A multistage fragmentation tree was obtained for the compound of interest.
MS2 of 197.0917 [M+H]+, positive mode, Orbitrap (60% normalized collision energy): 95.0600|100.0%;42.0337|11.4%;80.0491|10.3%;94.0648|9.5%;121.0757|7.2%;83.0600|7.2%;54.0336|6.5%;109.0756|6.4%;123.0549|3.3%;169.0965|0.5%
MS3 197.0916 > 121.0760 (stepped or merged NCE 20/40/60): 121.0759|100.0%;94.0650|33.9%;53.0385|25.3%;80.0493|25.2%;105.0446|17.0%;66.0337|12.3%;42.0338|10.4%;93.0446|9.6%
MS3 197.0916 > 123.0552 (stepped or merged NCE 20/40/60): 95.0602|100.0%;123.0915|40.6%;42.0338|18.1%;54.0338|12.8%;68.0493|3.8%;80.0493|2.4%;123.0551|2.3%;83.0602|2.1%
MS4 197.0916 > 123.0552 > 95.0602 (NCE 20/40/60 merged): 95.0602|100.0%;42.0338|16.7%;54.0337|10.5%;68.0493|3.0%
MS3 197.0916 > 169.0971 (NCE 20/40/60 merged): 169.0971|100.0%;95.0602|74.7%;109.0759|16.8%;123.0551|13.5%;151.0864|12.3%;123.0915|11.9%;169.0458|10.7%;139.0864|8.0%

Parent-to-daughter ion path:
C9H13N2O3+ -(C2H4O3)-> C7H9N2+
C9H13N2O3+ -(C3H6O2)-> C6H7N2O+ -(CO)-> C5H7N2+
C9H13N2O3+ -(CO)-> C8H13N2O2+
- Provide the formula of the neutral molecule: C9H12N2O3
- Can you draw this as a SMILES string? Cn1cc(C2CCOC2C(=O)O)cn1
